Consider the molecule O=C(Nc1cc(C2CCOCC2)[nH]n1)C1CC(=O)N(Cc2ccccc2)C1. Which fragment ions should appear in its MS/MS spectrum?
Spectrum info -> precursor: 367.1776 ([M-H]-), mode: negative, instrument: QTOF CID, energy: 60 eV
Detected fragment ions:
strong (>30%): 136.0880 [C7H10N3-]
medium (5-30%): 109.0166 121.0642 147.0433 148.0881 [C8H10N3-] 162.0674 [C8H8N3O-] 166.0984 [C8H12N3O-] 174.0678 [C9H8N3O-] 192.0782 [C9H10N3O2-]
weak (<5%): 134.0718 [C7H8N3-] 218.0932 [C11H12N3O2-] 220.1089 [C11H14N3O2-]
CCS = 200.7
